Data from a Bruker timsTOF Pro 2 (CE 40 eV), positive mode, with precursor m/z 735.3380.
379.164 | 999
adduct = [2M+Na]+
formula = C20H24N2O4
